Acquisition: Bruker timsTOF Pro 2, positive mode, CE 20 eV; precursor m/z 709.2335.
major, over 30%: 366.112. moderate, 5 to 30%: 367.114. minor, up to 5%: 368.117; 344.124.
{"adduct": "[2M+Na]+", "formula": "C19H18FNO4", "fragments": "366.112 C19H18FNNaO4+"}
